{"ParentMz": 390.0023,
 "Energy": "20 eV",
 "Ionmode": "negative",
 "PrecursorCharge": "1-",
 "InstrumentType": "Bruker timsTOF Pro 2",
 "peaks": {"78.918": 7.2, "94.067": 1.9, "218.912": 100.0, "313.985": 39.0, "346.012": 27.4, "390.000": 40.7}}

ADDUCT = [M-H]-
FORMULA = C14H18BrNO5S
SMILES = COC1CCN(S(=O)(=O)c2ccc(C(=O)O)cc2Br)CC1C
